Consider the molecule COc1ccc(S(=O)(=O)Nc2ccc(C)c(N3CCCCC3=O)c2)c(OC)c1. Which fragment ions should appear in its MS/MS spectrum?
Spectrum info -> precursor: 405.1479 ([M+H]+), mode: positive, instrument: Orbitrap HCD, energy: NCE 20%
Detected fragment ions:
high	201.0215 203.1177 204.1256 267.0797 405.1473
mid	153.0543 219.0321 219.1126 219.1493 285.0905
